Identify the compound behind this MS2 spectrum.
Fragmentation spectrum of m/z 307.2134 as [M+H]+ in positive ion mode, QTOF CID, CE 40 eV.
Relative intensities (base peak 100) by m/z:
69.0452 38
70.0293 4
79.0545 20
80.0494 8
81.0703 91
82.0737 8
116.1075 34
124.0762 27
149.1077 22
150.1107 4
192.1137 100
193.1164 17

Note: [M+H]+ assumed; M = 307.2134 - 1.0073 = 306.2061 Da.
Searched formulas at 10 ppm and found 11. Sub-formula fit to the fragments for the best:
C16H26N4O2 +1.8 ppm, 93%
C9H23FN10O +6.8 ppm, 87%
C14H25F3N4 +9.8 ppm, 87%
The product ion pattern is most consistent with C16H26N4O2 (mass error +1.8 ppm, RDBE 6).
MS2 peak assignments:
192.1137 C10H14N3O+, loss of C6H13NO
149.1077 C9H13N2+, loss of C7H14N2O2
124.0762 C7H10NO+, loss of C9H17N3O
116.1075 C6H14NO+, loss of C10H13N3O
81.0703 C6H9+, loss of C10H18N4O2
79.0545 C6H7+, loss of C10H20N4O2
69.0452 C3H5N2+, loss of C13H22N2O2
Annotated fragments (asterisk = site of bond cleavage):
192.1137 *C(=O)NC1CCCCC1n1cccn1
149.1077 *C1CCCCC1n1cccn1
124.0762 *C(=O)NC1CCCCC1*
116.1075 *N1CCOCC1CC
Structure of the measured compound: 3-ethyl-N-[2-(1H-pyrazol-1-yl)cyclohexyl]morpholine-4-carboxamide, C16H26N4O2, C1CCCC(n2cccn2)C1NC(=O)N1CCOCC1CC.
